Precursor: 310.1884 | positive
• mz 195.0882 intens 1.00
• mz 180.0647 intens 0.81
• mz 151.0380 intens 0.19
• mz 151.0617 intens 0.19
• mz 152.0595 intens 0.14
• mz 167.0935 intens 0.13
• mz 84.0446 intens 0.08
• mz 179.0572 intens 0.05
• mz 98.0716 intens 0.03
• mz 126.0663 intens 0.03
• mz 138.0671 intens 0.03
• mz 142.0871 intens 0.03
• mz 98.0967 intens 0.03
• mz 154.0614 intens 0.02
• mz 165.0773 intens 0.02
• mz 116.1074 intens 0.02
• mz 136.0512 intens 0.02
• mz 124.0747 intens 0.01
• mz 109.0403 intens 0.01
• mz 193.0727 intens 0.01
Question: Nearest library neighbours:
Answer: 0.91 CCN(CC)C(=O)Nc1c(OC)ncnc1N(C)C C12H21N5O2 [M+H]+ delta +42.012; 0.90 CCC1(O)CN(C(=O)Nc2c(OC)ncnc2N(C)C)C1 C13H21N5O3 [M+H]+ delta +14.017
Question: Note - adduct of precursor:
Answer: [M+H]+
Question: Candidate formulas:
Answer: C14H23N5O3 (+3.3 ppm), C12H25F2N5S (+4.0 ppm), C14H23F4N3 (-5.5 ppm), C13H27NO7 (+7.7 ppm), C19H23N3O (-9.7 ppm); 14 CHNOPSFCl formulas within 10 ppm
Question: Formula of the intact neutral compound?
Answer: C14H23N5O3
Question: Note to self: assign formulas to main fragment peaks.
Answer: 195.0882 C8H11N4O2+, 179.0572 C7H7N4O2+, 167.0935 C7H11N4O+, 151.0617 C6H7N4O+, 98.0716 C4H8N3+, 84.0446 C4H6NO+
Question: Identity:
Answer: N-[4-(dimethylamino)-6-methoxypyrimidin-5-yl]-2,6-dimethylmorpholine-4-carboxamide
Question: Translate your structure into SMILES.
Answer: CN(C)c1ncnc(OC)c1NC(=O)N1CC(C)OC(C)C1
Question: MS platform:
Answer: Bruker timsTOF Pro 2
Question: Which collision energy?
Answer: 40 eV
Question: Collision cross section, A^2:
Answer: 175.5
